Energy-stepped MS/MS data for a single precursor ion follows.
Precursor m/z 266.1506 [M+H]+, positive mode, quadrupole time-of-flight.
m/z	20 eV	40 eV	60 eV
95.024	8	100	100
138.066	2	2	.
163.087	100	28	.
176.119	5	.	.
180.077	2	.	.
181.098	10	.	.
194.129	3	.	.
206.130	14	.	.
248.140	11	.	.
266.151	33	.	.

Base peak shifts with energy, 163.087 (C9H11N2O+) first, then 95.024 (C4H3N2O+) at the top of the ramp.
Which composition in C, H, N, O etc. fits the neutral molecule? C13H19N3O3. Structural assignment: CN(CCC(=O)O)C(=O)c1ccn(C2CCCC2)n1.
